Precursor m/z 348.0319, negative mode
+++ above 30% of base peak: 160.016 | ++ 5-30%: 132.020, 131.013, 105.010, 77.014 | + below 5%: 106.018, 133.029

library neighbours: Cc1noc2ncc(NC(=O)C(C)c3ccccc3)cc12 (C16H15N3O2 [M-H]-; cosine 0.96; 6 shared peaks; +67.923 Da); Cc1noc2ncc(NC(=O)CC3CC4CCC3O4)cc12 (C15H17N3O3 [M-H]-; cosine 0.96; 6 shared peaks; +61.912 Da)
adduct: [M-H]-
formula: C16H13Cl2N3O2
fragments: 160.016 C7H2N3O2-, 132.020 C6H2N3O-
smiles: Cc1noc2ncc(NC(=O)C(C)c3ccc(Cl)c(Cl)c3)cc12
name: 2-(3,4-dichlorophenyl)-N-{3-methyl-[1,2]oxazolo[5,4-b]pyridin-5-yl}propanamide
instrument: Bruker timsTOF Pro 2
collision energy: 60 eV
ccs: 184.0
